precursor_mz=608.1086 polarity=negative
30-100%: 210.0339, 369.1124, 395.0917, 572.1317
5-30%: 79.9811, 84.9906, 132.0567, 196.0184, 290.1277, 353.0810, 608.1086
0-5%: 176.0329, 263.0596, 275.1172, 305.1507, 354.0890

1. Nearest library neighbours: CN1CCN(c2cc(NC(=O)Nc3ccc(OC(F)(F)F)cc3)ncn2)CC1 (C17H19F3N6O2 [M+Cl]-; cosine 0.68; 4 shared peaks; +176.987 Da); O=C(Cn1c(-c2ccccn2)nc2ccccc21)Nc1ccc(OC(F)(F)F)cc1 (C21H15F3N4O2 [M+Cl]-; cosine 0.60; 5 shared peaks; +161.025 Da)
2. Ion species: [M+Cl]-
3. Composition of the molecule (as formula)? C25H22F3N7O4S
4. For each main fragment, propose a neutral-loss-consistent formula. 572.1317 C25H21F3N7O4S-; 176.0329 C7H5F3NO-; 132.0567 C7H6N3-; 84.9906 CF3O-; 79.9811 H2NO2S-
5. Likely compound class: Organonitrogen compounds / Amines
6. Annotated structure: CN(c1ccc(NC(=O)Nc2ccc(OC(F)(F)F)cc2)cc1)c1ccnc(Nc2cccc(S(N)(=O)=O)c2)n1
7. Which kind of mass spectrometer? Orbitrap ID-X, MSn scans merged into one pseudo-MS2
8. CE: stepped or merged NCE 15/20/40/60
